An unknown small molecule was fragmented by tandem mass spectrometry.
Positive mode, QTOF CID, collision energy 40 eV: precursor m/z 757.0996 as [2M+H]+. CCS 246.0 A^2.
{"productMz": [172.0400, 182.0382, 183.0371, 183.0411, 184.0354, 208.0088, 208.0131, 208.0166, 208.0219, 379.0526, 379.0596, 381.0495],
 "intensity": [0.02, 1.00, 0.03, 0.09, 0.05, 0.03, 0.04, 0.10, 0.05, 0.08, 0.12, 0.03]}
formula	C15H14N4O4S2
smiles	CS(=O)(=O)c1cccc(NC(=O)NCc2noc(-c3cccs3)n2)c1
